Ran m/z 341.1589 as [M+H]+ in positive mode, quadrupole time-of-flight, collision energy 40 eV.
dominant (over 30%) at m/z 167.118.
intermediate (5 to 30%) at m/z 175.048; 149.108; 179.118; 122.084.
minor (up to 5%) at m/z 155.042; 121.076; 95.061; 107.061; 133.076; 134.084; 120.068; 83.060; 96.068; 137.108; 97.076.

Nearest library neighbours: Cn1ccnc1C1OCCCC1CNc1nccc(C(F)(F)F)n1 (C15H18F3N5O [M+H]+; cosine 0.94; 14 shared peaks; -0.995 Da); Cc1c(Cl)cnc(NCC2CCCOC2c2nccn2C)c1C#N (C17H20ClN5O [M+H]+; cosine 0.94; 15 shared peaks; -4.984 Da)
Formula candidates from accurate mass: C16H19F3N4O (+1.6 ppm), C13H26ClFN4OS (+4.8 ppm), C19H18F2N4 (+4.9 ppm), C10H22ClFN8O2 (-6.5 ppm), C15H29FO3S2 (-7.6 ppm); 50 CHNOPSFCl formulas within 10 ppm
What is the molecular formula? C16H19F3N4O
Top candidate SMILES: Cn1ccnc1C1OCCCC1CNc1cccc(C(F)(F)F)n1
Exam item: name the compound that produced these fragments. N-{[(2R,3S)-2-(1-methyl-1H-imidazol-2-yl)oxan-3-yl]methyl}-6-(trifluoromethyl)pyridin-2-amine
